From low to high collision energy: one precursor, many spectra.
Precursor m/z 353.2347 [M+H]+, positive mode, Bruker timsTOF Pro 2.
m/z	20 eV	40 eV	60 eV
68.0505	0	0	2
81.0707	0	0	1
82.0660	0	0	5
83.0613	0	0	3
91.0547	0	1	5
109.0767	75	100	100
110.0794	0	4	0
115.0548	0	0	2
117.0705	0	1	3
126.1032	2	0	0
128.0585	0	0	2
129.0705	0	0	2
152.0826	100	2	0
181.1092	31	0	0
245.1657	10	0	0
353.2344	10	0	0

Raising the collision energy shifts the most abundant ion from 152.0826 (C7H10N3O+) to 109.0767 (C6H9N2+).
What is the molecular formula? C21H28N4O. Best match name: N-[1-(1-methyl-1H-pyrazol-3-yl)ethyl]-1-phenyl-2-azaspiro[3.5]nonane-2-carboxamide. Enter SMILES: C1CCCCC12CN(C(=O)NC(C)c1ccn(C)n1)C2c1ccccc1.
